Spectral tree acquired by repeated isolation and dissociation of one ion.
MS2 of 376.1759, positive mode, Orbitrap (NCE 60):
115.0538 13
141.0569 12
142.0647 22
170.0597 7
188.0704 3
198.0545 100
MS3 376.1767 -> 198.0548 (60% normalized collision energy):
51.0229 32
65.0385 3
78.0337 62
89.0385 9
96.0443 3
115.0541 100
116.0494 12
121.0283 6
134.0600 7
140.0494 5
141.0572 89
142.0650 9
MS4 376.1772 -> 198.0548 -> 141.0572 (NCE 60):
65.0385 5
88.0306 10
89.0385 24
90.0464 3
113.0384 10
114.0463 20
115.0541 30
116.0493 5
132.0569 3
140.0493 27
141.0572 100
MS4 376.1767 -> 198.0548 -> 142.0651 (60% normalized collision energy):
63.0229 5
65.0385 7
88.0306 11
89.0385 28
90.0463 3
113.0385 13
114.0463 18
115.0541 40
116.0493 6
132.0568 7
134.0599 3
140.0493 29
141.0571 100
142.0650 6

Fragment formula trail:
C21H22N5O2+ -(C9H14N4)-> C12H8NO2+ -(C2HO2)-> C10H7N+
C21H22N5O2+ -(C9H14N4)-> C12H8NO2+ -(C2O2)-> C10H8N+
Q: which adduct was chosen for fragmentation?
[M+H]+
Which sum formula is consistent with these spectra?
C21H21N5O2
What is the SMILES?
c1ccncc1Oc1ccc(C(=O)N2CCCC(c3ccnc(N)n3)C2)cc1
